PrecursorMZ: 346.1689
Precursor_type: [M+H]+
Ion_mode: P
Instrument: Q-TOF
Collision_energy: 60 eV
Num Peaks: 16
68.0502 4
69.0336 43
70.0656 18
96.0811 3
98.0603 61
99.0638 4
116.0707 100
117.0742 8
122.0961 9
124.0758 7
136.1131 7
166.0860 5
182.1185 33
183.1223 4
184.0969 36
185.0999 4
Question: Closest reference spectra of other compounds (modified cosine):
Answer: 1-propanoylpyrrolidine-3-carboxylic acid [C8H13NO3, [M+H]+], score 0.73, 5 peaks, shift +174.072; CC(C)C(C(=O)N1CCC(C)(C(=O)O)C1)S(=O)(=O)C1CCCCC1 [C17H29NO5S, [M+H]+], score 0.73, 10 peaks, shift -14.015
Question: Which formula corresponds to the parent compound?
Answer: C16H27NO5S
Question: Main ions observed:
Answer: 116.0707 C5H10NO2+, 98.0603 C5H8NO+, 69.0336 C4H5O+
Question: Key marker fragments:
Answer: 70.0656 = pyrrolinium (proline/pyrrolidine immonium)
Question: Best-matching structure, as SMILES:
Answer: CC(C)C(C(=O)N1CCC(C(=O)O)C1)S(=O)(=O)C1CCCCC1
Question: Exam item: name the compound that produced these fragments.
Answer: 1-[2-(cyclohexanesulfonyl)-3-methylbutanoyl]pyrrolidine-3-carboxylic acid
